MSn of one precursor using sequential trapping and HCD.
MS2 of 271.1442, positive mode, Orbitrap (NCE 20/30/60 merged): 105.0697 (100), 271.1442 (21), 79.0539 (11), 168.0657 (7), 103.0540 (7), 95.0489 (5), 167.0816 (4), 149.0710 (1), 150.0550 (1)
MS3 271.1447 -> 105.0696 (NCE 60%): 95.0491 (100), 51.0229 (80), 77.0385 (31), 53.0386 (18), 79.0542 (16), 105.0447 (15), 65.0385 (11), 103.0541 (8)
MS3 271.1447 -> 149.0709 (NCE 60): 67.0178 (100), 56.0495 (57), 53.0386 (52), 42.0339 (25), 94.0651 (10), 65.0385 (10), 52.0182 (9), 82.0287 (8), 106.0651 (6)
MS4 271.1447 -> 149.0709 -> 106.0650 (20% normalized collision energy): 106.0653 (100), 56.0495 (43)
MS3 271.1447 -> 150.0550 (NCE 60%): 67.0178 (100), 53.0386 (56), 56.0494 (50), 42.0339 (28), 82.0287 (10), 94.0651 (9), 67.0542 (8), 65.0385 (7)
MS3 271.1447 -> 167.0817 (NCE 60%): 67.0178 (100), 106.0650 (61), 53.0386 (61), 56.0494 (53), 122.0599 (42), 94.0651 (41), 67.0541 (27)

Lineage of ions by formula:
C16H19N2O2+ -(C8H10N2O2)-> C8H9+
C16H19N2O2+ -(C8H10O)-> C8H9N2O+ -(CHNO)-> C7H8N+
C16H19N2O2+ -(C8H11N)-> C8H8NO2+
C16H19N2O2+ -(C8H8)-> C8H11N2O2+
ADDUCT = [M+H]+
FORMULA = C16H18N2O2
SMILES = Cc1ccccc1CNC(=O)c1cn(C)c(C)cc1=O
